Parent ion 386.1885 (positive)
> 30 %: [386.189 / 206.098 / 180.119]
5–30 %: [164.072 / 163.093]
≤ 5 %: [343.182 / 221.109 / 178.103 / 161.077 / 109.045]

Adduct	[M+H]+
Formula	C21H24FN3O3
Neutral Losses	CHNO (isocyanic acid) to 343.182
Name	N-{[3-(carbamoylmethoxy)phenyl]methyl}-3-[(4-fluorophenyl)methyl]pyrrolidine-1-carboxamide
Smiles	NC(=O)COc1cccc(CNC(=O)N2CCC(Cc3ccc(F)cc3)C2)c1
Instrument	Bruker timsTOF Pro 2
Collision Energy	20 eV
Ccs	186.9
